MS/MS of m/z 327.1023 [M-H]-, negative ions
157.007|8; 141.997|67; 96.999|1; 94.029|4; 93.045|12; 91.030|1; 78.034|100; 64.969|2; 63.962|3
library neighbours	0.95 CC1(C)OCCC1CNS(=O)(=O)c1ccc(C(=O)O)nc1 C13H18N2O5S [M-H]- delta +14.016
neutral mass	328.1093
candidate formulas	C14H20N2O5S (+0.9 ppm), C9H21ClN6O3S (+3.5 ppm), C17H22ClFOS (+9.7 ppm), C8H18F2N8S2 (+9.7 ppm); 68 CHNOPSFCl formulas within 10 ppm
formula	C14H20N2O5S
rdbe	6
groups	carboxylic acid, sulfonamide, pyridine
smiles	CCC(NS(=O)(=O)c1ccc(C(=O)O)nc1)C1CCCCO1
instrument	Bruker timsTOF Pro 2
collision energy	60 eV
ccs	173.6
